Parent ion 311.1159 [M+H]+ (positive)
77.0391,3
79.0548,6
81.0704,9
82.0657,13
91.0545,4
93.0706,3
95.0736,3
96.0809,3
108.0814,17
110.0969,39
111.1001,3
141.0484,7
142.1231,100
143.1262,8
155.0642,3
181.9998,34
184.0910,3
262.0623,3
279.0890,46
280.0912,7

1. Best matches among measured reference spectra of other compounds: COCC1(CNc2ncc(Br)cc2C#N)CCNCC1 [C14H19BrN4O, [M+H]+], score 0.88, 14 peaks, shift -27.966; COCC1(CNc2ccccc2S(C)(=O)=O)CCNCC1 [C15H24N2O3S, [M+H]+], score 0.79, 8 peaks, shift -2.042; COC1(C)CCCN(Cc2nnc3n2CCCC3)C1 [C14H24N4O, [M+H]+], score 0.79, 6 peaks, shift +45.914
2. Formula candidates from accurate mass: C11H17F3N4OS (+3.6 ppm), C13H15F5N2O (-5.9 ppm), C15H19ClF4 (-8.1 ppm), C11H23N2O4PS (-9.6 ppm), C10H15N8O2P (+9.9 ppm); 44 CHNOPSFCl formulas within 10 ppm
3. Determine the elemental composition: C11H17F3N4OS
4. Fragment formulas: 279.0890 C10H14F3N4S+; 181.9998 C4H3F3N3S+; 142.1231 C8H16NO+; 110.0969 C7H12N+; 91.0545 C7H7+; 82.0657 C5H8N+; 81.0704 C6H9+; 79.0548 C6H7+
5. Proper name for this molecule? N-{[4-(methoxymethyl)piperidin-4-yl]methyl}-5-(trifluoromethyl)-1,3,4-thiadiazol-2-amine
6. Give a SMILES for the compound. COCC1(CNc2nnc(C(F)(F)F)s2)CCNCC1
7. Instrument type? Bruker timsTOF Pro 2
8. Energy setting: 40 eV
9. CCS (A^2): 166.9
